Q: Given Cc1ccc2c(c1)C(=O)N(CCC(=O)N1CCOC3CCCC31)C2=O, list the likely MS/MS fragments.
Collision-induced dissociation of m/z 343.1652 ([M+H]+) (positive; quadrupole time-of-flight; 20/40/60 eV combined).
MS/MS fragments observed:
mz,intensity,formula
174.0557,100,C10H8NO2+
216.0662,32,C12H10NO3+
343.1661,23,C19H23N2O4+
128.1075,13,C7H14NO+
147.0446,9,C9H7O2+
91.0551,4,C7H7+
119.0498,3,C8H7O+
